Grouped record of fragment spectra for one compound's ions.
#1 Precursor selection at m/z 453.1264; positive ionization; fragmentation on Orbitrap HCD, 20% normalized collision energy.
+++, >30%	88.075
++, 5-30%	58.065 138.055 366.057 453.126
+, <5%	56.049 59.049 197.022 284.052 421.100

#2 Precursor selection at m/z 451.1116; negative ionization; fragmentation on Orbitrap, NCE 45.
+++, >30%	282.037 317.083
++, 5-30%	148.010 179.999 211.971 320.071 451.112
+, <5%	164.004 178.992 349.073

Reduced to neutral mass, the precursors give 452.1191 from 453.1264 as [M+H]+, 452.1189 from 451.1116 as [M-H]-.
Question: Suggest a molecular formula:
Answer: C19H24N4O5S2
Question: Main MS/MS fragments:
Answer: from the [M+H]+ precursor, 421.100 C18H21N4O4S2+; 366.057 C15H16N3O4S2+; 138.055 C7H8NO2+; 88.075 C4H10NO+; 58.065 C3H8N+
Question: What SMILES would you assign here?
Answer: COCCN1CC(C(=O)Nc2nc3ccc(S(=O)(=O)N4CCCC4)cc3s2)CC1=O
